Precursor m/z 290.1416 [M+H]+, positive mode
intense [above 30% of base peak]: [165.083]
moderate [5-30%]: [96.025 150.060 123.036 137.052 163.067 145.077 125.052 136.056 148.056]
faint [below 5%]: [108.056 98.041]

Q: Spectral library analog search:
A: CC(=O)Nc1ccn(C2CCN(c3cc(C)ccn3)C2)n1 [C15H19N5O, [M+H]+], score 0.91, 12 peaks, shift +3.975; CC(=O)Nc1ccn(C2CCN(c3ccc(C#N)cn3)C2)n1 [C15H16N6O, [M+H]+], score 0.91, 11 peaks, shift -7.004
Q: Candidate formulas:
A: C14H16FN5O (+1.5 ppm), C8H18F3N5O3 (-6.4 ppm), C11H22F3NO2S (+6.9 ppm); 21 CHNOPSFCl formulas within 10 ppm
Q: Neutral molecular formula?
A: C14H16FN5O
Q: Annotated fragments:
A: 165.083 C9H10FN2+, 150.060 C8H7FN2+, 96.025 C5H3FN+
Q: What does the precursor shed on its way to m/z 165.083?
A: C5H7N3O
Q: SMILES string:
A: CC(=O)Nc1ccn(C2CCN(c3ncccc3F)C2)n1
Q: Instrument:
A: Bruker timsTOF Pro 2
Q: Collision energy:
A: 40 eV
Q: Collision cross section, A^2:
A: 158.4
